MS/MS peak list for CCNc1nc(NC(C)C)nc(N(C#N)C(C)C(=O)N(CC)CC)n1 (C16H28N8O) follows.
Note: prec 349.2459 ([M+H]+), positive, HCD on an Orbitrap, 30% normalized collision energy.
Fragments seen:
72.0805 (16)
110.0964 (6)
180.1240 (5)
197.1508 (10)
222.1461 (24)
248.1618 (27)
276.1567 (100)
306.2404 (7)
